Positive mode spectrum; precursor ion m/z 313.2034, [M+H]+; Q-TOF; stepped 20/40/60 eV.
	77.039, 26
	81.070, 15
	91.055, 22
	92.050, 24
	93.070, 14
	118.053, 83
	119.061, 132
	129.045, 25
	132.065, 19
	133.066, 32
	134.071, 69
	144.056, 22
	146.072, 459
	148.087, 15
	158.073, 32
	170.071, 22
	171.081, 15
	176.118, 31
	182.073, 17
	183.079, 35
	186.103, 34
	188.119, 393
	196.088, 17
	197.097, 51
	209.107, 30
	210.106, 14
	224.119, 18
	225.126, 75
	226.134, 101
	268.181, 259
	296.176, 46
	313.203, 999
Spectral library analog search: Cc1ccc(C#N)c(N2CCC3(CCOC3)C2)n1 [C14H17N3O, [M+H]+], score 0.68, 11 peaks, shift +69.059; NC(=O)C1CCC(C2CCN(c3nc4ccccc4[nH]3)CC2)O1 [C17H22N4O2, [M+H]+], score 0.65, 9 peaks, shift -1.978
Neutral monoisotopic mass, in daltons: 312.1950
What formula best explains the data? C18H24N4O
What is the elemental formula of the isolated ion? C18H25N4O+
Assign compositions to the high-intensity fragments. 296.176 C18H22N3O+; 268.181 C17H22N3+; 226.134 C14H16N3+; 188.119 C11H14N3+; 146.072 C8H8N3+; 134.071 C7H8N3+; 119.061 C7H7N2+; 118.053 C7H6N2+
Please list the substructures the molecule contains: amide, secondary amine, benzene ring, imidazole
Best-matching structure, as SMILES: C1CCC2(C1)CNC2C(=O)Nc1nc2ccccc2n1CCC
